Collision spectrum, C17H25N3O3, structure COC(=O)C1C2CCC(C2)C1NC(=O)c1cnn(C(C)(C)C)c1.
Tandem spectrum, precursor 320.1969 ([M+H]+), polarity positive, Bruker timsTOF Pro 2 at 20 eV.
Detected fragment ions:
x: 95.0245 | I: 15 | assignment: C4H3N2O+
x: 151.0869 | I: 59 | assignment: C8H11N2O+
x: 288.1710 | I: 100 | assignment: C16H22N3O2+
x: 320.1973 | I: 20 | assignment: C17H26N3O3+
Ion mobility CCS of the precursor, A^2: 180.7
